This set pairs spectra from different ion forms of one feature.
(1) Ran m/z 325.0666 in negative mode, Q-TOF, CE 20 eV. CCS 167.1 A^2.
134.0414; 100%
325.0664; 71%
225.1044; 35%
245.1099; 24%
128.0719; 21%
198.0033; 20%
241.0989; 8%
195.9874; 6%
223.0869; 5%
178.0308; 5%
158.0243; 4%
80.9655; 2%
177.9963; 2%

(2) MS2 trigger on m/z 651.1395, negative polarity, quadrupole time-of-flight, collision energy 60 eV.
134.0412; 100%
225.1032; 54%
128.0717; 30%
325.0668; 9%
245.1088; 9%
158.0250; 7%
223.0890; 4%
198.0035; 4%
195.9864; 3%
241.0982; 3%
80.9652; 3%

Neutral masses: 326.0739 from 325.0666 as [M-H]-; 326.0734 from 651.1395 as [2M-H]-.
Formula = C14H15FN2O4S
Fragments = from the [M-H]- precursor, 198.0033 C8H5FNO2S-, 195.9874 C8H3FNO2S-, 134.0414 C8H5FN-, 128.0719 C6H10NO2-
Smiles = CC1CCC(C(=O)O)N1S(=O)(=O)Cc1cc(C#N)ccc1F
